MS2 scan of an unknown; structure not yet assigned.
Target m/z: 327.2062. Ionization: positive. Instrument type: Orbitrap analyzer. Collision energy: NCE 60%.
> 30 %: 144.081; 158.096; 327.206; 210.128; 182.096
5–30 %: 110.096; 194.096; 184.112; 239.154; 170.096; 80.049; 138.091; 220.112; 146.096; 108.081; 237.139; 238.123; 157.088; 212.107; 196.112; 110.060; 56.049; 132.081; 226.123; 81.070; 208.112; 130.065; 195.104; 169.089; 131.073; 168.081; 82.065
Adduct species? [M+H]+
Neutral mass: 326.1994
Key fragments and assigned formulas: 239.154 C16H19N2+; 210.128 C15H16N+; 194.096 C14H12N+; 184.112 C13H14N+; 182.096 C13H12N+; 170.096 C12H12N+; 158.096 C11H12N+; 144.081 C10H10N+
Formula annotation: C20H26N2O2
What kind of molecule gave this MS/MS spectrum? Alkaloids and derivatives > Ajmaline-sarpagine alkaloids
Natural-product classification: Alkaloids / Tryptophan alkaloids
Detected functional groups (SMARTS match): alcohol, tertiary amine, aniline nitrogen, benzene ring, piperidine
Compound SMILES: CCC1C2CC3C4N(C)c5ccccc5C45CC(C2C5O)N3C1O
Identify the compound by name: ajmaline
